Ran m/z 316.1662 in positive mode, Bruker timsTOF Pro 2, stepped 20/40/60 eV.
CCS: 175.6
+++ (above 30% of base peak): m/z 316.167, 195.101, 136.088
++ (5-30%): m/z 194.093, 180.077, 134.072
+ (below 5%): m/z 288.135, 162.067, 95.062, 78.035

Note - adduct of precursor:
[M+H]+
Molecule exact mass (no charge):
315.1583
Elemental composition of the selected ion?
C17H22N3O3+
Which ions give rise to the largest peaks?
194.093 C9H12N3O2+; 180.077 C8H10N3O2+; 136.088 C7H10N3+; 134.072 C7H8N3+
Deduce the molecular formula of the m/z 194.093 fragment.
C9H12N3O2+
To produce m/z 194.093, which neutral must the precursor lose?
C8H10O
Which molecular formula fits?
C17H21N3O3
Compute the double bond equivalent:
9
functional_groups:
ester, methoxy, benzene ring
Translate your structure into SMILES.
C1Cn2c(COc3ccccc3CC)nnc2CC1C(=O)OC
Name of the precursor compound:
methyl 3-[(2-ethylphenoxy)methyl]-5H,6H,7H,8H-[1,2,4]triazolo[4,3-a]pyridine-7-carboxylate
